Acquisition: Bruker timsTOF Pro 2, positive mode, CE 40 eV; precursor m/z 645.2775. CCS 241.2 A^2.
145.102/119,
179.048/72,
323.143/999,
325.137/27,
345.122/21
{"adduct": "[2M+H]+", "formula": "C16H22N2O3S", "rdbe": "7", "smiles": "Cc1cccc(C2CCCN2C(=O)CN2CCCS2(=O)=O)c1"}
